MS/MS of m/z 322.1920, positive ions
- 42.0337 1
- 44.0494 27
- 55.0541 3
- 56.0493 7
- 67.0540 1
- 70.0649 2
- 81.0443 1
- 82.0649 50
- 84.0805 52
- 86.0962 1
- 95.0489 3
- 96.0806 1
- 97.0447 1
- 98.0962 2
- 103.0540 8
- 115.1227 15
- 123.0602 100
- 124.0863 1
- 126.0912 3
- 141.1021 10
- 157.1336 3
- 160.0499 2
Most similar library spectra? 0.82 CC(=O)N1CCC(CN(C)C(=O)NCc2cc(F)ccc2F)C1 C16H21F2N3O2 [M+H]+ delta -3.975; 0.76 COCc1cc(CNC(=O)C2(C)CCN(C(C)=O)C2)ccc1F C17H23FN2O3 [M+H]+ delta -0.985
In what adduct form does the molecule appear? [M+H]+
What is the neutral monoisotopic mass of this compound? 321.1853
Formulas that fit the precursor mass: C17H24FN3O2 (-1.7 ppm), C18H28NO2P (-3.2 ppm), C10H24FN9S (-3.8 ppm); 9 CHNOPSFCl formulas within 5 ppm
Candidate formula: C17H24FN3O2
Proposed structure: CN(CC1CCN(C(C)=O)C1)C(=O)NCc1ccc(F)c(C)c1
Which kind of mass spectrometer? Orbitrap ID-X
Which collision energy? NCE 60
